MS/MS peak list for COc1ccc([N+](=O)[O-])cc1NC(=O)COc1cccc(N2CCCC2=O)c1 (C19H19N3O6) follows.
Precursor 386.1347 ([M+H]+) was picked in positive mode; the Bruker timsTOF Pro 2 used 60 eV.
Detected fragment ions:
178.0867 (29, C10H12NO2+), 162.0920 (34, C10H12NO+), 160.0757 (15, C10H10NO+), 135.0675 (17, C8H9NO+), 134.0607 (28, C8H8NO+), 133.0529 (12, C8H7NO+), 122.0606 (100, C7H8NO+), 106.0657 (40, C7H8N+), 105.0342 (16, C7H5O+), 104.0500 (39, C7H6N+), 77.0386 (17, C6H5+), 69.0336 (24, C4H5O+)
